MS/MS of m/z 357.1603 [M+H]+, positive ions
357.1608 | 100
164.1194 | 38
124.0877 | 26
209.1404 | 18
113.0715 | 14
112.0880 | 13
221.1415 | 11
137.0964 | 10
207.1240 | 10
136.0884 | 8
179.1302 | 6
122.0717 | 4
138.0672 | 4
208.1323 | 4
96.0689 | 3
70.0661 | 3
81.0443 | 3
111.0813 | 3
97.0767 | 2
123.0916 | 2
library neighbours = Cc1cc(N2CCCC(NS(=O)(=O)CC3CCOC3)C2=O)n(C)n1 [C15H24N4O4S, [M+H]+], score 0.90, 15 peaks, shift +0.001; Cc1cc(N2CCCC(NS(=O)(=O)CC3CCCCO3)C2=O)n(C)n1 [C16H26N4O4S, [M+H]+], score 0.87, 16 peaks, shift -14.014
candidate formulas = C15H21F5N2O2 (+2.0 ppm), C15H24N4O4S (+3.4 ppm), C14H28O8S (+7.1 ppm); 68 CHNOPSFCl formulas within 10 ppm
formula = C15H24N4O4S
fragments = 209.1404 C10H17N4O+; 164.1194 C9H14N3+; 124.0877 C6H10N3+; 113.0715 C5H9N2O+; 112.0880 C5H10N3+
groups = lactam, sulfonamide, pyrazole
smiles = Cc1cc(N2CCCC(NS(=O)(=O)C3CCOCC3)C2=O)n(C)n1
name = N-[1-(1,3-dimethyl-1H-pyrazol-5-yl)-2-oxopiperidin-3-yl]oxane-4-sulfonamide
instrument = Bruker timsTOF Pro 2
collision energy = 20/40/60 eV combined
ccs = 184.1
